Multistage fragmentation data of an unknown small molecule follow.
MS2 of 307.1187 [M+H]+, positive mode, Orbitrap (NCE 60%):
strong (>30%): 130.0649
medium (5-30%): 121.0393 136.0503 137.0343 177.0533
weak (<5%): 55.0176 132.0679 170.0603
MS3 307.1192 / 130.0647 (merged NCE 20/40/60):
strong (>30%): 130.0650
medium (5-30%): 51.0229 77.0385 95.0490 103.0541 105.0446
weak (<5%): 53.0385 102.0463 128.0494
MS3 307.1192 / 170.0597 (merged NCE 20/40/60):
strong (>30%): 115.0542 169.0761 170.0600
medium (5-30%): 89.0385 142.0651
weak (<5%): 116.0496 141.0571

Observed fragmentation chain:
C17H15N4O2+, minus C8H7N3O2 gives C9H8N+
Question: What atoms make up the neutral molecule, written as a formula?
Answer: C17H14N4O2
Question: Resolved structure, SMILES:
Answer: O=c1ccc(-c2noc(CCc3c[nH]c4ccccc34)n2)c[nH]1
Question: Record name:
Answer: 5-{5-[2-(1H-INDOL-3-YL)ETHYL]-1,2,4-OXADIAZOL-3-YL}-1,2-DIHYDROPYRIDIN-2-ONE
